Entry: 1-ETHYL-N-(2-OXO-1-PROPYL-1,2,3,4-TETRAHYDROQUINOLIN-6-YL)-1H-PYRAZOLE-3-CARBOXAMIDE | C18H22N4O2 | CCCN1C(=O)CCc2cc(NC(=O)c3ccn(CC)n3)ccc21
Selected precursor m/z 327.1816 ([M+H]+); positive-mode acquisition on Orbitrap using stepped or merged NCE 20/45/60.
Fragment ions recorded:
{"productMz": [69.0444,95.0236,97.0757,123.0549,138.0910,141.0655,189.0656,267.1238,284.1266,285.1348,327.1813],
 "ab": [4,26,6,53,3,39,8,2,3,36,100]}
